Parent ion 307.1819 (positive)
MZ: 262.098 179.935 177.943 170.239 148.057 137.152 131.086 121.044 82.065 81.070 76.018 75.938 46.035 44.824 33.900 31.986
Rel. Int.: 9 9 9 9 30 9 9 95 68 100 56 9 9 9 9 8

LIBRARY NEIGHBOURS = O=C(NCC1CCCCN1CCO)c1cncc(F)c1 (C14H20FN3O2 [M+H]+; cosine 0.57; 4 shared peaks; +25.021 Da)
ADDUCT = [M+H-CH3OH]+
NEUTRAL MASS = 338.2006
CANDIDATE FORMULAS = C18H27FN2O3 (+0.8 ppm), C18H27F5 (-7.3 ppm), C13H25F3N6O (-9.9 ppm); 28 CHNOPSFCl formulas within 10 ppm
FORMULA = C18H27FN2O3
SMILES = COC(CNC(=O)N1CC(C)(C)OC(C)(C)C1)c1ccc(F)cc1
INSTRUMENT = Bruker timsTOF Pro 2
COLLISION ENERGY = 60 eV
CCS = 174.5
